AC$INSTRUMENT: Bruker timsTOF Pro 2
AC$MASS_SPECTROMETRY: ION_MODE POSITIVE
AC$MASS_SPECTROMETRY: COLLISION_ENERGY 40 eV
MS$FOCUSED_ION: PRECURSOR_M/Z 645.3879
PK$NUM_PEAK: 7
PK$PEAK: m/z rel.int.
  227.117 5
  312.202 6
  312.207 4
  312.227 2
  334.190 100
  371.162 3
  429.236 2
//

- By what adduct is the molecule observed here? [2M+Na]+
- Which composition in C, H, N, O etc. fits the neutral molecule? C19H25N3O
- PRECURSOR_FORMULA: C38H50N6NaO2+
- Any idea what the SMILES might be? Cc1ccc(CN2CCCN(C(=O)c3c[nH]cc3C)CC2)cc1
